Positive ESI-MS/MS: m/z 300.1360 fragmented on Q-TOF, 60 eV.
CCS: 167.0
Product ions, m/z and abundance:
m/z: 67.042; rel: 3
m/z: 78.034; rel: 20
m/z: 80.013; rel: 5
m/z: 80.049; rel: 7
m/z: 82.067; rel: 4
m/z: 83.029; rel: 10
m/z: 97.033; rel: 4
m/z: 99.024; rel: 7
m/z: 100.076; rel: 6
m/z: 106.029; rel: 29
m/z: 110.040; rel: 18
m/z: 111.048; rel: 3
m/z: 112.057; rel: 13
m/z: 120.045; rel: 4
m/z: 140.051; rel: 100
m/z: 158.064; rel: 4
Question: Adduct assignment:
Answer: [M+H]+
Question: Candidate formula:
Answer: C13H18FN3O4
Question: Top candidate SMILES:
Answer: COc1ccnc(CNC(=O)N2CC(O)CC2CO)c1F
